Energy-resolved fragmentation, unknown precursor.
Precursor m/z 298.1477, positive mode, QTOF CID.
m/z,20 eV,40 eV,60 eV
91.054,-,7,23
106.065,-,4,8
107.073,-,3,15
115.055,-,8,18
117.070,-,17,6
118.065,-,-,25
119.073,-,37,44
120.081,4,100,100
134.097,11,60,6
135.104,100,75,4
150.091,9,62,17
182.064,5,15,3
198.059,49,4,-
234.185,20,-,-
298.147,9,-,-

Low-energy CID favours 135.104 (C9H13N+), whereas high-energy CID favours 120.081 (C8H10N+).
Ion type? [M+H]+
Molecular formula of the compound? C15H23NO3S
What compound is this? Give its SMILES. CCc1cccc(C)c1NS(=O)(=O)CC1CCCCO1
